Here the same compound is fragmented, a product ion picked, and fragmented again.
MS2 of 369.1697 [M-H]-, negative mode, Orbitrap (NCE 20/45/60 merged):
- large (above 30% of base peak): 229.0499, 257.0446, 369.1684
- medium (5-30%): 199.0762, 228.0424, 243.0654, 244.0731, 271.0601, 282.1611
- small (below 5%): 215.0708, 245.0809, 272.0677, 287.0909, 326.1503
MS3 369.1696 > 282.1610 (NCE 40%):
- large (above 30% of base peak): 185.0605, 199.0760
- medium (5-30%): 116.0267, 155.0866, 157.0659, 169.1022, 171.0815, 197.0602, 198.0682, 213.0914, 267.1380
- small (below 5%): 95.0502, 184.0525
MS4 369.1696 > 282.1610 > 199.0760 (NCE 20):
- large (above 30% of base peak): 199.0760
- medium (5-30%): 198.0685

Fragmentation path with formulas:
C22H25O5- -(C3H3O3)-> C19H22O2- -(C6H11)-> C13H11O2-
Proposed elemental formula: C22H26O5. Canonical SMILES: C(C=C(C)C)CC1(C)c2c(O)cc3c(c2OC1C)C(=O)C(C)=C(OC)C3=O. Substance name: Furaquinocin C.
